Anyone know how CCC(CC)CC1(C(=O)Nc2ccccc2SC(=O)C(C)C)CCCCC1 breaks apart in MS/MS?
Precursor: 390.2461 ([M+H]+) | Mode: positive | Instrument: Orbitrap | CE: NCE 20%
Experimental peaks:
- strong (30-100%): 97.1010; 111.1167
- medium (5-30%): 167.1796; 83.0854; 71.0854; 85.1010; 69.0698; 125.1324; 196.0793; 57.0698
- weak (0-5%): 95.0854; 320.2050; 55.0542; 126.0371; 109.1011
